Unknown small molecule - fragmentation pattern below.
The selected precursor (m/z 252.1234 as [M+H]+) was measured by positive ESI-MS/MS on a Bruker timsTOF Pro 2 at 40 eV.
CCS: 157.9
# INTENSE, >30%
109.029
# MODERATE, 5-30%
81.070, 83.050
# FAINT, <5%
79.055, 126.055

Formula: C13H17NO4
Smiles: Cc1occc1C(=O)NC1CCC(C(=O)O)CC1
